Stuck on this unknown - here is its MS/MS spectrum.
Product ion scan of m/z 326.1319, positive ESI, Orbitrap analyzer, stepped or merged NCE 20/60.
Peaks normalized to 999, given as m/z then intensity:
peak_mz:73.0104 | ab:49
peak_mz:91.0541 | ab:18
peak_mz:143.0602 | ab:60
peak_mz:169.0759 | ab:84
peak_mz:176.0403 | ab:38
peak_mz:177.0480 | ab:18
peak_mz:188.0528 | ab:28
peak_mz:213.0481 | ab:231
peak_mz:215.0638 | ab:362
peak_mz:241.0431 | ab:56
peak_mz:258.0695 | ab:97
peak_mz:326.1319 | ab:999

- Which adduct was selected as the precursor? [M+H]+
- Suggest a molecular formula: C18H19N3OS
- Connectivity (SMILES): Cc1c(C(=O)NC2CCCC2)sc2nc(-c3ccccc3)cn12
